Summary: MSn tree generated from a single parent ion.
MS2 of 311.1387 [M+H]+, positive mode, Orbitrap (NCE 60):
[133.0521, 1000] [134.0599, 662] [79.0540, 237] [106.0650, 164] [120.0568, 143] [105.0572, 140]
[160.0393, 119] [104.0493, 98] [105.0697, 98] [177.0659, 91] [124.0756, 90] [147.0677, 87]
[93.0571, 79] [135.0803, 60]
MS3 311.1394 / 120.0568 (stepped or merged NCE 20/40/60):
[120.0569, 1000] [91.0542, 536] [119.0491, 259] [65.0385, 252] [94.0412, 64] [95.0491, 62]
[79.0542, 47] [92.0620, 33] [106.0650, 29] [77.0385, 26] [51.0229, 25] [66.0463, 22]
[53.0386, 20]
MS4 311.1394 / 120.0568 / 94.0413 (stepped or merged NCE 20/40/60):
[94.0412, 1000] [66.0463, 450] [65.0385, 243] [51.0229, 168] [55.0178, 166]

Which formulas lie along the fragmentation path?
C18H19N2O3+, minus C10H11N2O2 gives C8H8O+, minus C2H2 gives C6H6O+
{"formula": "C18H18N2O3", "smiles": "COc1ccc(CCNC(=O)c2cc3nc(C)ccc3o2)cc1"}
